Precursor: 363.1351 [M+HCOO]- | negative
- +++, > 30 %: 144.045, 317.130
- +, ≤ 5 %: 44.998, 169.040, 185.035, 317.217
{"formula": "C20H18N2O2", "precursor_ion": "C21H19N2O4-", "fragments": "317.130 C20H17N2O2-, 144.045 C9H6NO-", "neutral_losses": "CH2O2 (formic acid from the adduct) to 317.130", "smiles": "CC1Cc2ccccc2C1NC(=O)c1c[nH]c(=O)c2ccccc12", "instrument": "Orbitrap ID-X", "collision_energy": "merged NCE 15/20/60"}
